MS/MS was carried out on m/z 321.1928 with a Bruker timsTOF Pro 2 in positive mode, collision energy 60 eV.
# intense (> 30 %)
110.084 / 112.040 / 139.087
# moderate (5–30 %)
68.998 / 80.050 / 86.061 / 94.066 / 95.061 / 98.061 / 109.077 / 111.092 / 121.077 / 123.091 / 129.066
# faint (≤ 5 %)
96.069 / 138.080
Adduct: [M+H]+
Which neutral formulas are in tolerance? C16H24N4O3 (+2.1 ppm), C10H25N8O2P (+5.4 ppm), C14H21FN8 (-5.6 ppm), C13H25F5N2O (-9.9 ppm); 19 CHNOPSFCl formulas within 10 ppm
Write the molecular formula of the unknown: C16H24N4O3
What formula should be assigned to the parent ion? C16H25N4O3+
Which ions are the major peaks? 139.087 C7H11N2O+; 112.040 C5H6NO2+; 111.092 C6H11N2+; 110.084 C6H10N2+; 109.077 C6H9N2+; 95.061 C5H7N2+; 86.061 C4H8NO+; 68.998 C3HO2+
Groups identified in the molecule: amide, morpholine, pyrazole
Assigned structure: Cc1n[nH]c(C)c1C1COCCN1C(=O)CC(=O)NCC1CC1
Assigned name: N-(cyclopropylmethyl)-3-[3-(3,5-dimethyl-1H-pyrazol-4-yl)morpholin-4-yl]-3-oxopropanamide
